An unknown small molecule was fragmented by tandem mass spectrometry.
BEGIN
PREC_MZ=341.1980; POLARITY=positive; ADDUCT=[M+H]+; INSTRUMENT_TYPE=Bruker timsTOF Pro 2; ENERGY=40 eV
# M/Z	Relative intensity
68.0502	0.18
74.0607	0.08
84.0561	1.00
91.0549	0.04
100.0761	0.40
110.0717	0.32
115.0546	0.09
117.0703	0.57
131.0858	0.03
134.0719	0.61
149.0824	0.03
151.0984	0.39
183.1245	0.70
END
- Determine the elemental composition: C19H24N4O2
- What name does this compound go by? 1-[(2S,4R)-4-methoxy-2-(3-methyl-1H-1,2,4-triazol-5-yl)pyrrolidin-1-yl]-5-phenylpent-4-en-1-one
- 2D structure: COC1CC(c2nc(C)n[nH]2)N(C(=O)CCC=Cc2ccccc2)C1
